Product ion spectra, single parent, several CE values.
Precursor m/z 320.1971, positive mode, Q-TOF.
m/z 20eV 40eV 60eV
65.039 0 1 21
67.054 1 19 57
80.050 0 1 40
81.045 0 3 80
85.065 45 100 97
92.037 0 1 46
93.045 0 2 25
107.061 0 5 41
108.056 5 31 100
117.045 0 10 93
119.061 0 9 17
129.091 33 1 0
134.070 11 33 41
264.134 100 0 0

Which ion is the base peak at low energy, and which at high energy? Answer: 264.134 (C13H18N3O3+) and 108.056 (C5H6N3+), respectively.
Which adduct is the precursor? [M+H]+
Note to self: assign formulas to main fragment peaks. 264.134 C13H18N3O3+, 134.070 C7H8N3+, 129.091 C7H13O2+, 108.056 C5H6N3+, 93.045 C5H5N2+, 92.037 C5H4N2+, 85.065 C5H9O+, 80.050 C5H6N+
Formula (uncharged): C17H25N3O3
Molecular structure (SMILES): CC(OCC1CCCO1)C(=O)Nc1cc(C#N)cn1C(C)(C)C
